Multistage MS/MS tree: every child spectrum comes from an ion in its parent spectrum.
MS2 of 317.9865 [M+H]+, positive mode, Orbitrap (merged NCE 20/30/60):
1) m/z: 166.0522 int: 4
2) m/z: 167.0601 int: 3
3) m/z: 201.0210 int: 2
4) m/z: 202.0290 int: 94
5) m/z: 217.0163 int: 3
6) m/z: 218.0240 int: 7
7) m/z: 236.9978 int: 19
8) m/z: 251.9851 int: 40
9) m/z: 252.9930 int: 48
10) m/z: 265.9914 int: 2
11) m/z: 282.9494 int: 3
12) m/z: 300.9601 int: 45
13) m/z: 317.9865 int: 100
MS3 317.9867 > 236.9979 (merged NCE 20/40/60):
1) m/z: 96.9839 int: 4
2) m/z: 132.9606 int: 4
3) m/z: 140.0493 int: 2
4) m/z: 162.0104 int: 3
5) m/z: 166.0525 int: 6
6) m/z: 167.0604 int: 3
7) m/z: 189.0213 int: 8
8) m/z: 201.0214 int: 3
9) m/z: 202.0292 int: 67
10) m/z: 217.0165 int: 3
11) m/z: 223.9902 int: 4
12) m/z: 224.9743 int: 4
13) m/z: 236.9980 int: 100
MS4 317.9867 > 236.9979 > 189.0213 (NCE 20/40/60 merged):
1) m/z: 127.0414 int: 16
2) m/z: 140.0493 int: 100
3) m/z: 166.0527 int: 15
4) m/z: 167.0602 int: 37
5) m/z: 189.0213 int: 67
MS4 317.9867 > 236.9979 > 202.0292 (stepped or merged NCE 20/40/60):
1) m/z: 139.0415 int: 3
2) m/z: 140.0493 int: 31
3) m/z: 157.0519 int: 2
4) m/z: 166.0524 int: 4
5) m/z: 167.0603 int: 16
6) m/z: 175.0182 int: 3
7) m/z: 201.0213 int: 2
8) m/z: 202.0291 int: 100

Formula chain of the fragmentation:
C11H10Cl2N3O2S+ -(H3NO2S)-> C11H7Cl2N2+ -(CHCl)-> C10H6ClN2+
C11H10Cl2N3O2S+ -(H3NO2S)-> C11H7Cl2N2+ -(Cl)-> C11H7ClN2+
{"formula": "C11H9Cl2N3O2S", "smiles": "NS(=O)(=O)c1cccnc1Nc1cccc(Cl)c1Cl"}
